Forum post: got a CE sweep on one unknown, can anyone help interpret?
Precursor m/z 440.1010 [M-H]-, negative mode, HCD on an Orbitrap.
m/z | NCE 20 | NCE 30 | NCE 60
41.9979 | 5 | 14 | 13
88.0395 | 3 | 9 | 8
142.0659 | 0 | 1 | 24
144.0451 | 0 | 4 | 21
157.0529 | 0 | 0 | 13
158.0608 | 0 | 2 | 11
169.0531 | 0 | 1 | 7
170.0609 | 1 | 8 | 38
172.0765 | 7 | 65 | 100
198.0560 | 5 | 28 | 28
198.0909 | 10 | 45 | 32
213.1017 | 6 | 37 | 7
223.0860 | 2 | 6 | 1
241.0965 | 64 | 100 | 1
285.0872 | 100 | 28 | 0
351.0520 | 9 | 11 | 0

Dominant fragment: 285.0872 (C15H13N2O4-) at low energy, 172.0765 (C11H10NO-) at high energy.
Which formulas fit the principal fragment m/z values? 285.0872 C15H13N2O4-, 198.0560 C12H8NO2-, 172.0765 C11H10NO-, 170.0609 C11H8NO-, 158.0608 C10H8NO-, 144.0451 C9H6NO-, 142.0659 C10H8N-, 41.9979 CNO-
Formula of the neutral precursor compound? C22H20ClN3O5
Enter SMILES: CC(NC(=O)C(Cc1cc(=O)[nH]c2ccccc12)NC(=O)c1ccc(Cl)cc1)C(=O)O
